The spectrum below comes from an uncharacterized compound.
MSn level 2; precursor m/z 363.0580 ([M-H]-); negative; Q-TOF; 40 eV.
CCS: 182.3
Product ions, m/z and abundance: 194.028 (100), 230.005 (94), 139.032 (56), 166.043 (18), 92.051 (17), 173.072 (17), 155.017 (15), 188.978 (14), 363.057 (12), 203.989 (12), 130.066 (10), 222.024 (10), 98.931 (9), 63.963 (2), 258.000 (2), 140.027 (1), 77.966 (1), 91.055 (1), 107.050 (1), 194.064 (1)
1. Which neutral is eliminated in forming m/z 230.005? C8H7NO
2. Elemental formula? C17H17ClN2O3S
3. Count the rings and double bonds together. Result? 10
4. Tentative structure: c1ccc(S(=O)(=O)NC2CCN(c3ccccc3)C2=O)c(Cl)c1C
5. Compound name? 2-chloro-3-methyl-N-(2-oxo-1-phenylpyrrolidin-3-yl)benzene-1-sulfonamide
